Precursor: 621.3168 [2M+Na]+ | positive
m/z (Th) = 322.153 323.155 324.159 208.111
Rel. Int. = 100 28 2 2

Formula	C17H21N3O2
Fragments	322.153 C17H21N3NaO2+
Smiles	COc1ccc(C2CCCN2C(=O)Cn2cc(C)cn2)cc1
Instrument	Bruker timsTOF Pro 2
Collision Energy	40 eV
Ccs	246.9
